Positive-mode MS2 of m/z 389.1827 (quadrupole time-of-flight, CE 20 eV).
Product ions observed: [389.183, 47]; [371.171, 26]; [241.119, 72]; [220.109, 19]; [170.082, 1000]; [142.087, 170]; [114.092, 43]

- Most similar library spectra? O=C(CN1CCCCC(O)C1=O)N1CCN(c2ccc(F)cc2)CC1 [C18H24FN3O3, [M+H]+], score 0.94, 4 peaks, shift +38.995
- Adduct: [M+H]+
- Give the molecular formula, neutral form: C19H24N4O5
- What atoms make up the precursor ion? C19H25N4O5+
- Annotation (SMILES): O=C1C(O)CCCCN1CC(=O)NC(C)c1nc(-c2ccccc2OC)no1
